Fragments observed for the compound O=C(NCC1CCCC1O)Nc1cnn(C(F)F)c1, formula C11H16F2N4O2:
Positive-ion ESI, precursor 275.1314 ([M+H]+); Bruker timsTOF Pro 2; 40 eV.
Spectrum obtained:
77.0376[33] = C6H5+
79.0539[274] = C6H7+
81.0695[999] = C6H9+
87.0345[120]
91.0549[199]
98.0963[518] = C6H12N+
110.0349[37] = C4H4N3O+
132.0368[62] = C4H4F2N3+
134.0525[96] = C4H6F2N3+
160.0283[31]
160.0319[34] = C5H4F2N3O+
160.0361[44]
CCS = 162.8
